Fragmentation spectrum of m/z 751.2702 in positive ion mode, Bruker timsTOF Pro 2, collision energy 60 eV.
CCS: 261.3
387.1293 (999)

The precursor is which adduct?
[2M+Na]+
What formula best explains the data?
C19H19F3N2O2
